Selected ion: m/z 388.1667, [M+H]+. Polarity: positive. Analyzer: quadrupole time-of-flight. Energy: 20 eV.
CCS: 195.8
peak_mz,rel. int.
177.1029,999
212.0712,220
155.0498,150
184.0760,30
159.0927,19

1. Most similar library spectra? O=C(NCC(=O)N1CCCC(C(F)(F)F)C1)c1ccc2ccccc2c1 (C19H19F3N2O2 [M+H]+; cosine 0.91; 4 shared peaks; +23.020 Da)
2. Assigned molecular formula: C23H21N3O3
3. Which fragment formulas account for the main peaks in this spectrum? 212.0712 C13H10NO2+; 177.1029 C10H13N2O+; 155.0498 C11H7O+
4. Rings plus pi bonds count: 15
5. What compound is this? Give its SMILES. O=C(CNC(=O)c1ccc2ccccc2c1)Nc1ccccc1N1CCCC1=O
6. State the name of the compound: 2-[(naphthalen-2-yl)formamido]-N-[2-(2-oxopyrrolidin-1-yl)phenyl]acetamide
